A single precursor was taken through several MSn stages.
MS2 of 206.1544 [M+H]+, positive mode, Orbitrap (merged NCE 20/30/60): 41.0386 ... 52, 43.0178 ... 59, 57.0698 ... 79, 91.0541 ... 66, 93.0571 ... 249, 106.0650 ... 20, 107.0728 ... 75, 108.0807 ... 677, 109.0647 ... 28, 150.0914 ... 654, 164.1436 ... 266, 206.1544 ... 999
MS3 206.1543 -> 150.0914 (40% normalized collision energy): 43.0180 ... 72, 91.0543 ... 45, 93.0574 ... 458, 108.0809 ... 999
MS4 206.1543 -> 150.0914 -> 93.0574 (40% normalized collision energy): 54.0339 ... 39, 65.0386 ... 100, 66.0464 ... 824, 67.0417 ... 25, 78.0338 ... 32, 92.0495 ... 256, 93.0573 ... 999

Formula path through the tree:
C13H20NO+ -(C4H8)-> C9H12NO+
Which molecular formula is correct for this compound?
C13H19NO
So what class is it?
Anilides
Report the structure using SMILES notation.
CCCCc1ccc(NC(C)=O)c(C)c1
